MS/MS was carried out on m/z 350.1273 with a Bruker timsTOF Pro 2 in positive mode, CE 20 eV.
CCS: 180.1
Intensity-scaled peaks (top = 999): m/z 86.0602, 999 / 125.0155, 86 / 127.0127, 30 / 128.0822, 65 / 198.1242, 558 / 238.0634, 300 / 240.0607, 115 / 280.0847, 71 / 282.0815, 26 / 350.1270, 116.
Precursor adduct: [M+H]+. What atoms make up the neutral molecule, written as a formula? C17H20ClN3O3. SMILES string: CC(C)c1nc(C2COCCN2C(=O)Cc2cccc(Cl)c2)no1.
